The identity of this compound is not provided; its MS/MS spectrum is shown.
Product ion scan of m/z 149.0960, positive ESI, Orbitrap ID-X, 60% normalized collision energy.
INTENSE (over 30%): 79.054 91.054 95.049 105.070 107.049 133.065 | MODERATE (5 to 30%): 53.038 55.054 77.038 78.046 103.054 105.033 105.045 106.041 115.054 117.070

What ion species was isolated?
[M+H]+
Provide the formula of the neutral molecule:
C10H12O
Name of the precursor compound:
Nezukone
Assigned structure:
C(C)(C)c1cccc(=O)cc1
